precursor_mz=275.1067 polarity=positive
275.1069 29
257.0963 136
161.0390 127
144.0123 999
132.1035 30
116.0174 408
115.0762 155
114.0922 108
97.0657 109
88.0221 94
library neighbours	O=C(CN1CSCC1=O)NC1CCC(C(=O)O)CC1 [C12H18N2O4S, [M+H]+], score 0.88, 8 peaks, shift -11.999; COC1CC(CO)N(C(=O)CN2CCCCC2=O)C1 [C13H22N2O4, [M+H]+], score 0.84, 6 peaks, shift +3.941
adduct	[M+H]+
formula	C11H18N2O4S
fragments	144.0123 C5H6NO2S+, 116.0174 C4H6NOS+, 115.0762 C6H11O2+
smiles	CC(C)(CCC(=O)O)NC(=O)CN1CSCC1=O
instrument	Bruker timsTOF Pro 2
collision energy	20 eV
ccs	161.1
